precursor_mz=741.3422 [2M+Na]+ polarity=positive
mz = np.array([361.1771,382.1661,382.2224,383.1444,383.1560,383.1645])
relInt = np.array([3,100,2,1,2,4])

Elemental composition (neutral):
C18H22FN5O2
What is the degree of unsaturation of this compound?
10
Which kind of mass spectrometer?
Bruker timsTOF Pro 2
Collision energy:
40 eV
CCS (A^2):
264.9
